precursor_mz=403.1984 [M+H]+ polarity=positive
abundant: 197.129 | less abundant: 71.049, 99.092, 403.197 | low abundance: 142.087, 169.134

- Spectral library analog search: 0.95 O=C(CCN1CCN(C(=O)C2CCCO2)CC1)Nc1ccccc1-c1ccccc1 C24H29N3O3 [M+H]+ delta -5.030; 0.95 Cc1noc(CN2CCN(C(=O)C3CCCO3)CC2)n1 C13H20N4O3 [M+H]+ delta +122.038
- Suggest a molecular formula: C20H26N4O5
- Structure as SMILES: O(Cc1noc(CN2CCN(C(=O)C3CCCO3)CC2)n1)c1ccc(OC)cc1
- Annotated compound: 1-({3-[(4-methoxyphenoxy)methyl]-1,2,4-oxadiazol-5-yl}methyl)-4-(oxolane-2-carbonyl)piperazine
- MS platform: Bruker timsTOF Pro 2
- CE: 20/40/60 eV combined
- Collision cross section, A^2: 183.6
